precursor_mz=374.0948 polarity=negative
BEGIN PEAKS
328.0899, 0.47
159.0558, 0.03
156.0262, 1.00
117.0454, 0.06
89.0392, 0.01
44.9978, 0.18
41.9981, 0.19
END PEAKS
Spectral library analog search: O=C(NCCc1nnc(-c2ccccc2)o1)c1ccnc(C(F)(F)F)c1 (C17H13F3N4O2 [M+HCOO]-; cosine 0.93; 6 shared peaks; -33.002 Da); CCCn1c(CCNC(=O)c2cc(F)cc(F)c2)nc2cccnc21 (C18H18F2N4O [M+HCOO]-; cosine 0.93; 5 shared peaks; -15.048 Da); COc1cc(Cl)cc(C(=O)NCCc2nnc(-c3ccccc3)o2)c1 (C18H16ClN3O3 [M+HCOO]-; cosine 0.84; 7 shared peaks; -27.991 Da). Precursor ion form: [M+HCOO]-. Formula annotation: C17H13F2N3O2. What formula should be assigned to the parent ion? C18H14F2N3O4-. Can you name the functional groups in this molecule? amide, benzene ring, aryl fluoride. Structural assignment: O=C(NCCc1nnc(-c2ccccc2)o1)c1ccc(F)c(F)c1. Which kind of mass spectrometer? Orbitrap ID-X. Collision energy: stepped or merged NCE 15/20/60.
